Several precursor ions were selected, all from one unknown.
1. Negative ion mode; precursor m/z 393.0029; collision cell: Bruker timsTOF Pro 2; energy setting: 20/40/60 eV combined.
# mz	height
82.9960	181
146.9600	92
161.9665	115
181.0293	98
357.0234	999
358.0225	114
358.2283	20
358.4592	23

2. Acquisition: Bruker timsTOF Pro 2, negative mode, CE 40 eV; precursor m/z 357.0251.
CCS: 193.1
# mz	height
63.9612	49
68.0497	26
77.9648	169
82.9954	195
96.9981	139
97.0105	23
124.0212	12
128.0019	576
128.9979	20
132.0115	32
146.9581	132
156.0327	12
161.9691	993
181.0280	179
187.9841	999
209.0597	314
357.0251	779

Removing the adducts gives 358.0335 from 393.0029 as [M+Cl]-; 358.0324 from 357.0251 as [M-H]-.
formula: C13H15ClN4O2S2
fragments: from the [M+Cl]- precursor, 357.0234 C13H14ClN4O2S2-; 82.9960 C4H3S-
smiles: O=S(=O)(NC1CCN(c2ncc(Cl)cn2)CC1)c1cccs1
name: N-[1-(5-chloropyrimidin-2-yl)piperidin-4-yl]thiophene-2-sulfonamide
